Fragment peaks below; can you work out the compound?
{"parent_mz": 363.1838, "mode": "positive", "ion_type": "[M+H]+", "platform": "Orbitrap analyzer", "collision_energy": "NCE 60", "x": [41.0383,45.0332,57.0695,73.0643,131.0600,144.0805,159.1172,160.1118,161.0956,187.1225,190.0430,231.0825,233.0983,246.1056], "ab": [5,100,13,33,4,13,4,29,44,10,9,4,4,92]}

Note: [M+H]+ assumed; M = 363.1838 - 1.0073 = 362.1765 Da.
Within 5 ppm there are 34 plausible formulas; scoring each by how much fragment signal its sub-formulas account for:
C11H23FN10OS +1.2 ppm, 96%
C9H25F2N8O3P +2.7 ppm, 95%
C18H26N4O2S -3.1 ppm, 98%
C18H26N4O2S explains the most fragment signal, so it is taken as the formula (-3.1 ppm, 8 rings plus double bonds).
Peak-by-peak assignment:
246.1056 C13H16N3S+, loss of C5H11NO2
73.0643 C4H9O+, loss of C14H18N4OS
57.0695 C4H9+, loss of C14H18N4O2S; butyl cation
45.0332 C2H5O+, loss of C16H22N4OS
41.0383 C3H5+, loss of C15H22N4O2S
Explained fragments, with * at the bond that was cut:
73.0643 *CCCOC
57.0695 *C(C)(C)C
So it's COCCCn1c(SCC(N)=O)nnc1-c1ccc(C(C)(C)C)cc1, which fits C18H26N4O2S.
